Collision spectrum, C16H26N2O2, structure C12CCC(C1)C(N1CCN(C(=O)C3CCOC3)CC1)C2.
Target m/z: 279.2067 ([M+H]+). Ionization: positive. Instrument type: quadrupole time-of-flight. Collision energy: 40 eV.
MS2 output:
'87.0924' '26' | '91.0552' '2' | '93.0702' '11' | '95.0859' '100' | '99.0442' '3' |
'138.0919' '4' | '138.1280' '4' | '142.0868' '9' | '155.1185' '5' | '168.1024' '18' |
'179.1554' '3' | '181.1705' '23' | '185.1289' '18' | '236.1649' '3' | '249.1974' '4' |
'279.2071' '14'
CCS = 170.2
